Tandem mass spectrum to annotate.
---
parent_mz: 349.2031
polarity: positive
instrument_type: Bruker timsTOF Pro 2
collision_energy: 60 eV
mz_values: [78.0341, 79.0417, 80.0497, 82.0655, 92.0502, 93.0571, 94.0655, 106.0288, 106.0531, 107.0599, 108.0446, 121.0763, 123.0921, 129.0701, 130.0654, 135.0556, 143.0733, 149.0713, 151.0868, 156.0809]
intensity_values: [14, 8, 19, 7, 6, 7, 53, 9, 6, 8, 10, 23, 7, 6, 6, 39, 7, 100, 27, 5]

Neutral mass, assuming [M+H]+: 349.2031 - 1.0073 = 348.1958 Da.
Candidates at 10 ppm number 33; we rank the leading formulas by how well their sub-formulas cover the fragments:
C18H25FN4O2 -0.9 ppm, 98%
C21H24N4O +2.3 ppm, 98%
C19H29N2O2P -2.4 ppm, 98%
Fragment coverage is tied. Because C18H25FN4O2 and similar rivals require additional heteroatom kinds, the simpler C21H24N4O is chosen (+2.3 ppm; RDBE 12).
Reading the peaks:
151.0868 C8H11N2O+, loss of C13H14N2
149.0713 C8H9N2O+, loss of C13H16N2
135.0556 C7H7N2O+, loss of C14H18N2
121.0763 C7H9N2+, loss of C14H16N2O
108.0446 C6H6NO+, loss of C15H19N3
106.0288 C6H4NO+, loss of C15H21N3
94.0655 C6H8N+, loss of C15H17N3O
80.0497 C5H6N+, loss of C16H19N3O
78.0341 C5H4N+, loss of C16H21N3O
Conclusion: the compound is CN(C)c1ccc(C(=O)N2CCC(c3cc4ccccc4[nH]3)CC2)cn1, formula C21H24N4O.
